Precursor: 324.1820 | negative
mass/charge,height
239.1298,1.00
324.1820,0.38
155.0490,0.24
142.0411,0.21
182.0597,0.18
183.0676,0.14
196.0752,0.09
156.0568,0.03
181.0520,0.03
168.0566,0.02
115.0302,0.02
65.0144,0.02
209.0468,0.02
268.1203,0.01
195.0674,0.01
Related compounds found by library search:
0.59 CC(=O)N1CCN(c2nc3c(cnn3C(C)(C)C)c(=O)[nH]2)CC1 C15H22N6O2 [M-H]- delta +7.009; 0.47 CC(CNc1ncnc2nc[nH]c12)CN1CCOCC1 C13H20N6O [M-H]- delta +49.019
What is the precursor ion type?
[M-H]-
How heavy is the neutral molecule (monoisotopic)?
325.1903
Which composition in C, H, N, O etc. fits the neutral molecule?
C18H23N5O
Can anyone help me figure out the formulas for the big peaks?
239.1298 C14H15N4-, 196.0752 C11H8N4-, 183.0676 C10H7N4-, 182.0597 C10H6N4-, 181.0520 C10H5N4-
Index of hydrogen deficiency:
10
Proposed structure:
CCCNC(=O)c1c(N)n(CC(C)C)c2nc3ccccc3nc12
Instrument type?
Orbitrap ID-X, MSn scans merged into one pseudo-MS2
Which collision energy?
NCE 20/40/45/60 merged
